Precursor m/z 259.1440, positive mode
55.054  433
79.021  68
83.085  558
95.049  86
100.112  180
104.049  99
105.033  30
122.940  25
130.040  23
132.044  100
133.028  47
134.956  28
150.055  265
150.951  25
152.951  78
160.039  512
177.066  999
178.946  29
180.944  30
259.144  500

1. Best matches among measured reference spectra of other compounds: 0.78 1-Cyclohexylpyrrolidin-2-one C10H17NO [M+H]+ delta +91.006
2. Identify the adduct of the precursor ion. [M+H-H2O]+
3. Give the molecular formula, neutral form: C15H20N2O3
4. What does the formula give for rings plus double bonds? 7
5. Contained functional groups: amide; alcohol; benzene ring
6. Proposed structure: CC(C)(O)C(C)(C)NC(=O)Cc1noc2ccccc12
7. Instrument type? Orbitrap ID-X
8. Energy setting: merged NCE 20/30/60
